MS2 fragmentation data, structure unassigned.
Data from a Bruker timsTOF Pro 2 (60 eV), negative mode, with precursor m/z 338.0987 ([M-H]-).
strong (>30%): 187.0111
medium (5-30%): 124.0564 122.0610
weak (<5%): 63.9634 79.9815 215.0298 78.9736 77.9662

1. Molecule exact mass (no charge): 339.1053
2. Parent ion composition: C15H17FN3O3S-
3. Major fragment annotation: 187.0111 C7H6FNO2S-, 124.0564 C7H7FN-, 122.0610 C7H8NO-
4. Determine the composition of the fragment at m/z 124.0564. C7H7FN-
5. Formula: C15H18FN3O3S
6. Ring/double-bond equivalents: 8
7. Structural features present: secondary amine, sulfonamide, benzene ring, aryl fluoride
8. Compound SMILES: NS(=O)(=O)c1ccc(CNCc2noc3c2CCCC3)c(F)c1
